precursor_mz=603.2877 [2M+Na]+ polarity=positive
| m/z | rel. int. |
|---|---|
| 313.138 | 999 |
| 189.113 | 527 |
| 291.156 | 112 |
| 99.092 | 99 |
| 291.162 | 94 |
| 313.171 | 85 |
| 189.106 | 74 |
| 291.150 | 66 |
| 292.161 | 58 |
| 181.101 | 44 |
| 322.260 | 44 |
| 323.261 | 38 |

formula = C13H18N6O2
fragments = 99.092 C5H11N2+
rdbe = 8
smiles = Cc1cc(NC(=O)N2CCN(C)C(c3ncc[nH]3)C2)no1
instrument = Bruker timsTOF Pro 2
collision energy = 20/40/60 eV combined
ccs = 251.8
